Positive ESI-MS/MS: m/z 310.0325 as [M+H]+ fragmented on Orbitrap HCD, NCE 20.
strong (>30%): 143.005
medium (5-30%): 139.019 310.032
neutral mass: 309.0251
candidate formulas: C12H9ClFN5S (+0.3 ppm), C10H5F2N7OS (+2.6 ppm), C9H10ClF2N5OS (-3.4 ppm), C10H8FN7S2 (-4.7 ppm); 35 CHNOPSFCl formulas within 5 ppm
formula: C12H9ClFN5S
class: Organoheterocyclic compounds / Triazolopyrimidines
smiles: c1cc(F)c(CSc2ncnc3c2nnn3C)c(Cl)c1
